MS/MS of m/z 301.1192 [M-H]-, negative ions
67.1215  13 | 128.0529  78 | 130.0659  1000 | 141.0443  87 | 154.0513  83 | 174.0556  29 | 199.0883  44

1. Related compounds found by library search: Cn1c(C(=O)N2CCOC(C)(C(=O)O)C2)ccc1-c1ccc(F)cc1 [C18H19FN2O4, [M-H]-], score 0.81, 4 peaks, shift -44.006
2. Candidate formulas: C14H20F2N2OS (+0.1 ppm), C16H18N2O4 (-0.6 ppm), C17H14N6 (-5.0 ppm), C14H23FN2S2 (-7.3 ppm); 41 CHNOPSFCl formulas within 10 ppm
3. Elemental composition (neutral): C16H18N2O4
4. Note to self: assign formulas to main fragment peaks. 199.0883 C12H11N2O-, 154.0513 C7H8NO3-, 141.0443 C9H5N2-, 130.0659 C9H8N-
5. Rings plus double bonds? 9
6. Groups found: carboxylic acid; amide; benzene ring; indole; morpholine
7. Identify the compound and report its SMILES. Cn1cc(C(=O)N2CCOCC2CC(=O)O)c2ccccc21
8. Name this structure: 2-[4-(1-methyl-1H-indole-3-carbonyl)morpholin-3-yl]acetic acid
9. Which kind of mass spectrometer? Bruker timsTOF Pro 2
10. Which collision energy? 40 eV
11. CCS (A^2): 182.8
